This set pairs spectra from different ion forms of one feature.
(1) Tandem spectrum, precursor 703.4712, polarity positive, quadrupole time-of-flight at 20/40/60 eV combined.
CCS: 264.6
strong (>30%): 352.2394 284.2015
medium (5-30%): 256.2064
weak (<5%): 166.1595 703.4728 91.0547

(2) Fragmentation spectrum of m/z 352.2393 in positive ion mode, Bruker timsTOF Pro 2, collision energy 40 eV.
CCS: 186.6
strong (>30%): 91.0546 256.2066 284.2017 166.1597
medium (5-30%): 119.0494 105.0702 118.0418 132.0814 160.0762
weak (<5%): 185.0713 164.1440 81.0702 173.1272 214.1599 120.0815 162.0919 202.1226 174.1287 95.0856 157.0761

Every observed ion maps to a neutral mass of 351.2320 from 703.4712 as [2M+H]+, 351.2320 from 352.2393 as [M+H]+.
{"formula": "C22H29N3O", "fragments": "from the [2M+H]+ precursor, 352.2394 C22H30N3O+; 284.2015 C19H26NO+; 256.2064 C18H26N+; 166.1595 C11H20N+", "smiles": "c1(C(=O)N2CCC(C)C3(CCCCC3)C2)ccc(Cn2cccn2)cc1"}
